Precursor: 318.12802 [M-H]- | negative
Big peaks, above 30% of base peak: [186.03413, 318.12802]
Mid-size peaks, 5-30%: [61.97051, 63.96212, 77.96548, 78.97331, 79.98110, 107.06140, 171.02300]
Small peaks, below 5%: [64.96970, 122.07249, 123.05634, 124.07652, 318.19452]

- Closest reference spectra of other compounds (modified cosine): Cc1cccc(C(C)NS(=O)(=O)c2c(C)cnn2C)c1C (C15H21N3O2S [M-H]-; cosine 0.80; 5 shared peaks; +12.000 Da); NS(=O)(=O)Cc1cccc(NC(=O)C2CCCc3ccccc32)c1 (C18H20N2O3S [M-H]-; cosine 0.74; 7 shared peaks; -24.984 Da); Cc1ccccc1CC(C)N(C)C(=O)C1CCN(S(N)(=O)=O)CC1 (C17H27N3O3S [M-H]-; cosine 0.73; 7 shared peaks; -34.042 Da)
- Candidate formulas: C16H21N3O2S (-0.5 ppm), C14H15F2N7 (-1.3 ppm), C11H16F3N7O (-4.8 ppm); 23 CHNOPSFCl formulas within 5 ppm
- What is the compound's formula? C16H21N3O2S
- Best-matching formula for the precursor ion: C16H20N3O2S-
- Please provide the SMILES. Cc1cc(S(=O)(=O)NC(C)CCc2ccccc2)cnc1N
- Instrument: Orbitrap ID-X, MSn scans merged into one pseudo-MS2
- CE: NCE 20/40/45/60 merged
